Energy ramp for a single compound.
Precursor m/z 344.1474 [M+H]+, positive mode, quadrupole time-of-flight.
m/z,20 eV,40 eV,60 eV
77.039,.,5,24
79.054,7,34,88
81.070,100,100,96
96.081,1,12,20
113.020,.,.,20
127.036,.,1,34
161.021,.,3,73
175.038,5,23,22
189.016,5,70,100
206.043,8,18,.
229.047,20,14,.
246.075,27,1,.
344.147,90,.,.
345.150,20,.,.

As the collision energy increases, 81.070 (C6H9+) gives way to 189.016 (C8H4F3O2+) as the dominant ion.
Major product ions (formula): 246.075 C11H11F3NO2+; 229.047 C11H8F3O2+; 206.043 C8H7F3NO2+; 189.016 C8H4F3O2+; 175.038 C8H6F3O+; 161.021 C7H4F3O+; 127.036 C7H5F2+; 96.081 C6H10N+
Elemental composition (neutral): C17H20F3NO3
Identify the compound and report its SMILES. C=CCOc1ccc(C(F)(F)F)cc1C(=O)NC1CCC(O)CC1
